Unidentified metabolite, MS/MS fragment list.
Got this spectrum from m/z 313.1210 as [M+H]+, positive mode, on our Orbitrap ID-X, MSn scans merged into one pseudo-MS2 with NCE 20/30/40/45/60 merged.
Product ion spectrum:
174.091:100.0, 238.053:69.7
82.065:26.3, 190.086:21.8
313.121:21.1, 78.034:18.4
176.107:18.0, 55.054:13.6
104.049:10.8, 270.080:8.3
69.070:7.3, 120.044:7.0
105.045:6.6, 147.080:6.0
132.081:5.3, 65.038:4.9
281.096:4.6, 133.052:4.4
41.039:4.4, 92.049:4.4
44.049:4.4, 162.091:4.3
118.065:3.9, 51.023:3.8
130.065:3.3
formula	C14H20N2O4S
name	N-(2-methoxyethyl)-4-(2-oxo-1-piperidinyl)benzenesulfonamide
smiles	COCCNS(=O)(=O)c1ccc(N2CCCCC2=O)cc1
